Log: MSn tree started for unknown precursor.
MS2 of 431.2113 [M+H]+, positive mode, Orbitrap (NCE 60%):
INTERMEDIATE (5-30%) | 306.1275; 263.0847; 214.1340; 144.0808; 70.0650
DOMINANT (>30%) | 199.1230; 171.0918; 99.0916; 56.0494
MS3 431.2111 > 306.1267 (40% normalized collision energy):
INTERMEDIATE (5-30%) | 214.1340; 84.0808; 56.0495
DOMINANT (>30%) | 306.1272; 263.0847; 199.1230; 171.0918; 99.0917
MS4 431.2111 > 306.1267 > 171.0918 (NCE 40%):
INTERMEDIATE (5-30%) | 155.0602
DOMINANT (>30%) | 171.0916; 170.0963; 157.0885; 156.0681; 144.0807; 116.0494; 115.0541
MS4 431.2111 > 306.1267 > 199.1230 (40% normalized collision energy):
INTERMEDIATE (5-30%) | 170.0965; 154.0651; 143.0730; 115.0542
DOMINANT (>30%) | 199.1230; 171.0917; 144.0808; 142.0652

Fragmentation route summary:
C22H31N4O3S+ -(C7H11NO)-> C15H20N3O2S+ -(C4H9NO2S)-> C11H11N2+
C22H31N4O3S+ -(C7H11NO)-> C15H20N3O2S+ -(C2H5NO2S)-> C13H15N2+
{"formula": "C22H30N4O3S", "smiles": "C1CCN(C2=NS(=O)(=O)C(c3ccccc3)=C2C)CCN1C(=O)NC1CCCCC1", "name": "N-CYCLOHEXYL-4-(4-METHYL-1,1-DIOXIDO-5-PHENYL-3-ISOTHIAZOLYL)-1,4-DIAZEPANE-1-CARBOXAMIDE"}
